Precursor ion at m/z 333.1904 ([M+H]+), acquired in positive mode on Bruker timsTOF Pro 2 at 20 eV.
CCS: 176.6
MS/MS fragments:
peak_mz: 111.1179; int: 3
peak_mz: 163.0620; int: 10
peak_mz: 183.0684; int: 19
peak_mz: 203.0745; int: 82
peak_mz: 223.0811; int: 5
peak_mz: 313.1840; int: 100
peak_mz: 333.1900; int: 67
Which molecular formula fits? C15H23F3N4O
2D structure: C1CCCCC1C(C)N(C)C(=O)Nc1cn(C)nc1C(F)(F)F
